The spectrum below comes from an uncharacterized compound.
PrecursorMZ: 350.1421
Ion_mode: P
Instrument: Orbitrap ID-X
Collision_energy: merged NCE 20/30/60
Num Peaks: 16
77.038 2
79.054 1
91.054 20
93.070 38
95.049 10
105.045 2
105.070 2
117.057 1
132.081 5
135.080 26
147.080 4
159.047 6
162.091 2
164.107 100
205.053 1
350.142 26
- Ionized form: [M+H]+
- Molecular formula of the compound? C18H23NO4S
- Elucidated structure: COc1cccc2c1CCN(C(=O)C1CC13CCS(=O)(=O)CC3)C2
